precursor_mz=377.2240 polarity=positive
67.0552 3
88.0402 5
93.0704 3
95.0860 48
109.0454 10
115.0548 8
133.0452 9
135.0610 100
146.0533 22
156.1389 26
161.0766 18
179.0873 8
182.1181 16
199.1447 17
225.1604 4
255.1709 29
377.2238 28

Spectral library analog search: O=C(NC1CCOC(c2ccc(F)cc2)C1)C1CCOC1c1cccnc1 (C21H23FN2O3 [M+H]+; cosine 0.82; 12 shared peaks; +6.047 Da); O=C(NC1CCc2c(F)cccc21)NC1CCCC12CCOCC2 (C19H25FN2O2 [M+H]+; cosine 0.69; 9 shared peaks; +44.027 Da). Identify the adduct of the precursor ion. [M+H]+. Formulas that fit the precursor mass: C21H29FN2O3 (+1.3 ppm), C18H30F2N2O4 (-1.7 ppm), C19H29ClN6 (+6.6 ppm), C19H28F4N2O (+7.8 ppm), C17H33FN4S2 (+9.7 ppm); 44 CHNOPSFCl formulas within 10 ppm. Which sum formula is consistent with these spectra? C21H29FN2O3. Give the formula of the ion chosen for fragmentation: C21H30FN2O3+. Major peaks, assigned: 255.1709 C13H23N2O3+; 135.0610 C9H8F+; 95.0860 C7H11+. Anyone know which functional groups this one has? urea; benzene ring; aryl fluoride. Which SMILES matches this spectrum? C1CN(C(=O)NC2CCOC(c3ccc(F)cc3)C2)CC2(CCCC2)CO1. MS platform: Bruker timsTOF Pro 2. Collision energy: stepped 20/40/60 eV. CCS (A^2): 192.3.
